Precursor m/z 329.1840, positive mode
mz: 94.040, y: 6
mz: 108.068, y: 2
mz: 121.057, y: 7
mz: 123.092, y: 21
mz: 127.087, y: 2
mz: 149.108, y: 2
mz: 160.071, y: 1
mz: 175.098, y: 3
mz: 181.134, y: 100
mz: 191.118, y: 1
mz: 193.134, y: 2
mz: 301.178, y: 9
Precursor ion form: [M+H]+. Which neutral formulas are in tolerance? C17H23F3N2O (+1.4 ppm), C15H20N8O (+2.2 ppm), C15H28F3O2P (-3.6 ppm), C12H26F2N4O2S (+6.9 ppm), C12H24N8OS (-8.1 ppm); 34 CHNOPSFCl formulas within 10 ppm. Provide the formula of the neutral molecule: C15H20N8O. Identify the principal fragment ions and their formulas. 181.134 C10H17N2O+, 123.092 C7H11N2+. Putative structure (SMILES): COCCn1ccnc1C1N(c2nccn3nnnc23)CC1(C)C. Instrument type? Bruker timsTOF Pro 2. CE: stepped 20/40/60 eV. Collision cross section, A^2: 173.7.
